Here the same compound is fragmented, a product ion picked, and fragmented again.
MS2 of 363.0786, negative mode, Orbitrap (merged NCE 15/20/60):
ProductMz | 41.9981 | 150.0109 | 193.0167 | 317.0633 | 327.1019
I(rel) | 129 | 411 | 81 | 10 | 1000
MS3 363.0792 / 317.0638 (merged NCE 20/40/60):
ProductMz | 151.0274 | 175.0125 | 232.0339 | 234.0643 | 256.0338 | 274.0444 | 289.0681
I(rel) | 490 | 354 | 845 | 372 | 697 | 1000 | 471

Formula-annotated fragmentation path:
C17H17Cl2N4O-, minus H2N2O gives C17H15Cl2N2-
- Ionized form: [M+Cl]-
- What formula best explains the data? C17H17ClN4O
- Can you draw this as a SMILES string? C1CCCN(C(=O)c2cc3cc(Cl)ccc3[nH]2)C1c1ncc[nH]1
